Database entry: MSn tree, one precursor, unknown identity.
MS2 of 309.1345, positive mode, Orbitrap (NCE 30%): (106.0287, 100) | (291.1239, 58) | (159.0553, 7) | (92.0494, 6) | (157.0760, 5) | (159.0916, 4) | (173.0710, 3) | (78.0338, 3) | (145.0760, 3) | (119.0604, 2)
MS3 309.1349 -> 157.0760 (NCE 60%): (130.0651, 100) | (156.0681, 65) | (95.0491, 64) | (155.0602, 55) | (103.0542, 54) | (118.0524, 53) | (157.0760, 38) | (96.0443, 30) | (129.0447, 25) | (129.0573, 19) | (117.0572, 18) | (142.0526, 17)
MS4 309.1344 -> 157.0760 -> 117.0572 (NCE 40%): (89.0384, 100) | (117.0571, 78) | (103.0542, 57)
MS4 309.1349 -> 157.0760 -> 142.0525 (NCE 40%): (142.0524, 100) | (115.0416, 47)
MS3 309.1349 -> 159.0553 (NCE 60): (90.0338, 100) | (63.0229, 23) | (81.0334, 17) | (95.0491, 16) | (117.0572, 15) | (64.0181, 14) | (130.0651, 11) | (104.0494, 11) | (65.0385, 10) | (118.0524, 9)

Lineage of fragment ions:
C17H17N4O2+ -(C7H8N2O2)-> C10H9N2+ -(C2H2N)-> C8H7N+
C17H17N4O2+ -(C7H8N2O2)-> C10H9N2+ -(CH3)-> C9H6N2+
1. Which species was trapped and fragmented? [M+H]+
2. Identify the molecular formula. C17H16N4O2
3. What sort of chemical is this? Azoles / Pyrazoles
4. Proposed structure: Cc1c(NC(=O)c2cccnc2)c(=O)n(-c2ccccc2)n1C
5. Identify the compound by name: nifenazone
